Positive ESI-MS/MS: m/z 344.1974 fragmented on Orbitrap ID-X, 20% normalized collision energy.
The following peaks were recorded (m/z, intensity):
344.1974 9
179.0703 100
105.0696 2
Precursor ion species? [M+H]+
Formulas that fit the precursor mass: C14H28F3N3OS (-1.1 ppm), C13H31Cl2N5O (-1.3 ppm), C19H25N3O3 (+1.5 ppm), C15H29F3NO2P (+3.9 ppm); 19 CHNOPSFCl formulas within 5 ppm
Best-fit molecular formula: C19H25N3O3
Annotated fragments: 179.0703 C10H11O3+
Which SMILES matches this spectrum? COc1cc(C)c(C(=O)N2CCCC2c2c(C)n[nH]c2C)cc1OC
